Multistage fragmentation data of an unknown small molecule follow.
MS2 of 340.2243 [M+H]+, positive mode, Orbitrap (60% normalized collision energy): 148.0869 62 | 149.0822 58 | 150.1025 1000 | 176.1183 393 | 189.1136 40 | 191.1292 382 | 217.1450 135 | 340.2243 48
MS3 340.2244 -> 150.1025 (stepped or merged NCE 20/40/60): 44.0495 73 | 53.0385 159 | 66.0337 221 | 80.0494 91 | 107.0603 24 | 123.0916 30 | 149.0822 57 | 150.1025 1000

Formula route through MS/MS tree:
C18H26N7+ -(C10H14N4)-> C8H12N3+
- Give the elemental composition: C18H25N7
- Output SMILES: Cc1ncnc(N2CCN(c3ccnc(N4CCCC4)n3)CC2)c1C
